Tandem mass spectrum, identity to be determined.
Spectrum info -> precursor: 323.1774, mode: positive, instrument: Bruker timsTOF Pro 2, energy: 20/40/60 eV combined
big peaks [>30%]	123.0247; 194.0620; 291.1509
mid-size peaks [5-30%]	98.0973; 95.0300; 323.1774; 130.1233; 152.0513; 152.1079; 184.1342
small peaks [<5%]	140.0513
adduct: [M+H]+
formula: C17H23FN2O3
groups: amide, methoxy, benzene ring, piperidine, aryl fluoride
smiles: N1(C(=O)CCNC(=O)c2ccc(F)cc2)CCC(C)(OC)CC1
name: 4-fluoro-N-[3-(4-methoxy-4-methylpiperidin-1-yl)-3-oxopropyl]benzamide
